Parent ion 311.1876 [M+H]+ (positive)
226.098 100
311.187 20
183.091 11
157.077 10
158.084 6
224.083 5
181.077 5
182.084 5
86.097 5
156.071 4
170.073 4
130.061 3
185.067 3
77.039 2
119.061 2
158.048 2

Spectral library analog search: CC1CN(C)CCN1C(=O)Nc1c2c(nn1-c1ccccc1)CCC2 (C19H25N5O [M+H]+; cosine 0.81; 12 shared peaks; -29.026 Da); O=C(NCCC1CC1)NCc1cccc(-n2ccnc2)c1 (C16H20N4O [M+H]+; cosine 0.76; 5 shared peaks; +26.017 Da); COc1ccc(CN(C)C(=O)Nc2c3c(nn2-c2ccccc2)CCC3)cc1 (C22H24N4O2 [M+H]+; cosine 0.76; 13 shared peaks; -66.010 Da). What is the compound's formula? C18H22N4O. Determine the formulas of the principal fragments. 226.098 C13H12N3O+, 224.083 C13H10N3O+, 183.091 C12H11N2+, 158.084 C10H10N2+, 157.077 C10H9N2+. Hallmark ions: 77.039 = phenyl. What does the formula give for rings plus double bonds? 10. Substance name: 3-cyclopropyl-3-ethyl-1-{2-phenyl-2H,4H,5H,6H-cyclopenta[c]pyrazol-3-yl}urea. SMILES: CCN(C(=O)Nc1c2c(nn1-c1ccccc1)CCC2)C1CC1. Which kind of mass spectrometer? Bruker timsTOF Pro 2. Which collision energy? stepped 20/40/60 eV. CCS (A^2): 175.6.
